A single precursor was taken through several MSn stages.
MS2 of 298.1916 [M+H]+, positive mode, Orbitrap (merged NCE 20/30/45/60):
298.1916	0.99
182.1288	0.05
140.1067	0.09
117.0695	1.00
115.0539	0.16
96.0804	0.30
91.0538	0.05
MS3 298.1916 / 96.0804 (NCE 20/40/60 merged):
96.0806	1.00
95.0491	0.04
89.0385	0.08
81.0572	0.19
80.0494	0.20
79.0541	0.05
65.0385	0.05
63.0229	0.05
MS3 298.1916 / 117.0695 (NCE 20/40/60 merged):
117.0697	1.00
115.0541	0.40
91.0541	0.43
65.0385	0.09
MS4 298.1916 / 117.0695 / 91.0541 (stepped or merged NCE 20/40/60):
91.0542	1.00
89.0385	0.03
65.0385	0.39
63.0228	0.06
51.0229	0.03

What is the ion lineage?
C18H24N3O+, minus C12H14N2O gives C6H10N+
C18H24N3O+, minus C9H15N3O gives C9H9+, minus C2H2 gives C7H7+
{"formula": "C18H23N3O", "smiles": "c1ccc2c(c1)CCC2c1noc(CCC2CCCNC2)n1"}
